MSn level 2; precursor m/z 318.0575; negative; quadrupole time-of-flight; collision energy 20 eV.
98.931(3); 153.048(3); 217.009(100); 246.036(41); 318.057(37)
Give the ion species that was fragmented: [M-H]-
Which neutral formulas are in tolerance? C10H12F2N5O3P (+0.6 ppm), C13H18ClNO4S (+0.8 ppm), C10H13N3O9 (-1.3 ppm), C9H18ClNO9 (-7.0 ppm), C10H13F4NO6 (-9.8 ppm); 74 CHNOPSFCl formulas within 10 ppm
Which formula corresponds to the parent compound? C13H18ClNO4S
Major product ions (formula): 246.036 C10H13ClNO2S-, 217.009 C9H10ClO2S-
Key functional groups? carboxylic acid; sulfonamide; benzene ring; aryl chloride
Compound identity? 2-[N-methyl-2-chloro-5-(propan-2-yl)benzenesulfonamido]propanoic acid
Annotation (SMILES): CC(C)c1ccc(Cl)c(S(=O)(=O)N(C)C(C)C(=O)O)c1
